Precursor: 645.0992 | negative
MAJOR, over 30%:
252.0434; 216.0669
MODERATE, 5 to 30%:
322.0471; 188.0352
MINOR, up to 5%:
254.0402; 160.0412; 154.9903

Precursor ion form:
[2M-H]-
Determine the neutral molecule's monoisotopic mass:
323.0536
Determine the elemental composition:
C13H13ClF3NO3
State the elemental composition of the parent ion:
C26H25Cl2F6N2O6-
Write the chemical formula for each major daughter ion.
252.0434 C12H11ClNO3-; 216.0669 C12H10NO3-; 188.0352 C10H6NO3-
Translate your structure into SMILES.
C1CN(C(=O)c2cc(O)ccc2Cl)CC(O)(C(F)(F)F)C1
Instrument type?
Bruker timsTOF Pro 2
Collision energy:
60 eV
Collision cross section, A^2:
231.6
